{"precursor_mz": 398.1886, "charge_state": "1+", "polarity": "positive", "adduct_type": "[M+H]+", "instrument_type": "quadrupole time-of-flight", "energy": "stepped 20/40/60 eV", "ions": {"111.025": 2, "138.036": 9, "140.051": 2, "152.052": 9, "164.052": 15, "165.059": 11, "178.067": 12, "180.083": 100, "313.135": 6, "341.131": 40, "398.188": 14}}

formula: C22H24FN3O3
smiles: c1ccc(F)c2c1N(CC(=O)NCc1cccc(C(=O)NC3CC3)c1)CC(C)O2
